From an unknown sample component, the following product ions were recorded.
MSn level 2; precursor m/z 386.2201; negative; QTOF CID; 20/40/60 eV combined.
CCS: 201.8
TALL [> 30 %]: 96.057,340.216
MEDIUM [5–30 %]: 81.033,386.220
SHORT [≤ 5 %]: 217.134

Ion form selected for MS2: [M+HCOO]-
Q: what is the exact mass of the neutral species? 341.2216
Label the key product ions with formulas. 340.216 C19H26N5O-; 217.134 C13H17N2O-; 96.057 C4H6N3-
Characteristic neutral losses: CH2O2 (formic acid from the adduct) to 340.216
Formula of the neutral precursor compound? C19H27N5O
What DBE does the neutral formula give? 9
Annotated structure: CCc1nncn1CCNC(=O)NC(C)c1ccc2c(c1)CCCC2
